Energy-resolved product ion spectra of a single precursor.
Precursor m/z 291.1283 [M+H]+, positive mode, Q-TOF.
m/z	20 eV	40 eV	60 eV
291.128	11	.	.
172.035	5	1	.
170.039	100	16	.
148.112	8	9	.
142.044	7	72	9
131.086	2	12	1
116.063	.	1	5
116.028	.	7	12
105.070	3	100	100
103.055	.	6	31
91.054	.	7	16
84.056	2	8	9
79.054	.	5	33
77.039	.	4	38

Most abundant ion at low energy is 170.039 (C6H8N3OS+); at high energy it is 105.070 (C8H9+).
Q: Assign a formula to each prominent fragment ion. 170.039 C6H8N3OS+, 142.044 C5H8N3S+, 116.028 C3H6N3S+, 105.070 C8H9+, 103.055 C8H7+, 91.054 C7H7+, 79.054 C6H7+, 77.039 C6H5+. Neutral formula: C14H18N4OS. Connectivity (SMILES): N(CCc1ccccc1)C(=O)C(C)Sc1nncn1C.
